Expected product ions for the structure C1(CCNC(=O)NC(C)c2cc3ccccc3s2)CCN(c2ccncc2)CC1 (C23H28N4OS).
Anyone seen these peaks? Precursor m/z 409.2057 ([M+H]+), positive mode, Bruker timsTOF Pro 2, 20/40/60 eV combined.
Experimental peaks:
107.061:5[C6H7N2+] 117.071:3 128.063:16 147.093:2[C9H11N2+] 161.043:72[C10H9S+] 163.040:5 175.124:2[C11H15N2+] 189.139:7[C12H17N2+] 206.166:19[C12H20N3+] 232.145:67[C13H18N3O+] 249.171:9[C13H21N4O+] 409.207:100[C23H29N4OS+]
Ion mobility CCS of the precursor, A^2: 189.6
